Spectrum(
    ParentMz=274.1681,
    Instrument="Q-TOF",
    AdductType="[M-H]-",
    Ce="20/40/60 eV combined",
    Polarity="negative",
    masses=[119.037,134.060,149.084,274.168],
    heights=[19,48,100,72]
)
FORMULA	C14H21N5O
FRAGMENTS	149.084 C7H9N4-; 119.037 C5H3N4-
SMILES	CCc1nn(C)c2[nH]nc(NC(=O)C3CCCCC3)c12
